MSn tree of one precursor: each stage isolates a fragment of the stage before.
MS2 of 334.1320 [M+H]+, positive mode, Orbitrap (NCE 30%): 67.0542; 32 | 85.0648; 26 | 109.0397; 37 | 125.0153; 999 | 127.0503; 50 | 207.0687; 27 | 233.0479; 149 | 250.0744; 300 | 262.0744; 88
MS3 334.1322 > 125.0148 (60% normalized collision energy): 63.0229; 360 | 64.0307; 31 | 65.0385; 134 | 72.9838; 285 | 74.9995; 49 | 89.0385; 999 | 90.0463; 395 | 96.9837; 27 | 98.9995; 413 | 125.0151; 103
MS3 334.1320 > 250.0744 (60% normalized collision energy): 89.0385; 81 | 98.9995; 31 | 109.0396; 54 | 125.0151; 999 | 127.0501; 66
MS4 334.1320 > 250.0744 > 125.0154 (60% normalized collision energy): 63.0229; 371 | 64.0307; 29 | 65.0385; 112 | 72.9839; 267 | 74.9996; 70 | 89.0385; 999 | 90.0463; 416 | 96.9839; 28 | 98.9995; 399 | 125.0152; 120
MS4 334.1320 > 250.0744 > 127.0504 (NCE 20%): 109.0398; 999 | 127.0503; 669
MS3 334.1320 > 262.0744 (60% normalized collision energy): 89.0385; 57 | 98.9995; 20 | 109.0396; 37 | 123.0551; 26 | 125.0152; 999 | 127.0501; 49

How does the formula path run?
C17H21ClN3O2+ -(C10H15N3O2)-> C7H6Cl+
C17H21ClN3O2+ -(C5H8O)-> C12H13ClN3O+ -(C5H7N3O)-> C7H6Cl+
C17H21ClN3O2+ -(C4H8O)-> C13H13ClN3O+
1. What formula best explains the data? C17H20ClN3O2
2. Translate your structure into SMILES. Cc1cc(C(=O)NCc2ccccc2Cl)n(C2CCOCC2)n1
